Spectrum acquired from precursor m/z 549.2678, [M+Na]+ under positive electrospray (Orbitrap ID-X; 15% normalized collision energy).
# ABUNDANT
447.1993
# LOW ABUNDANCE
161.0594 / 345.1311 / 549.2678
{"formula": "C27H42O10", "class": "Tetracarboxylic acids and derivatives", "smiles": "C12CC(OC(C)=O)C(O)(COC(=O)CC(C)C)C1C(OC(=O)CC(C)C)OC=C2COC(=O)CC(C)C"}
